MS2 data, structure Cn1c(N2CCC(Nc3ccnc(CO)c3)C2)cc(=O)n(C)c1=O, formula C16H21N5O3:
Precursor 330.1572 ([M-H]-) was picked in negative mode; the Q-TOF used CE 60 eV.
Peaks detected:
msms:
- [78.0358, 14, "C5H4N-"]
- [80.0500, 11, "C5H6N-"]
- [81.0469, 13, "C4H5N2-"]
- [93.0466, 100, "C5H5N2-"]
- [97.0403, 11, "C4H5N2O-"]
- [107.0609, 45]
- [108.0448, 11]
- [112.0279, 5]
- [117.0457, 15, "C7H5N2-"]
- [121.0402, 11]
- [123.0558, 20]
- [137.0715, 31]
- [149.0730, 7, "C8H9N2O-"]
- [157.0635, 8]
- [158.0720, 30]
- [163.0392, 9]
- [173.0705, 6]
- [178.0647, 14]
- [186.0722, 5]
- [301.1212, 6, "C14H15N5O3-"]
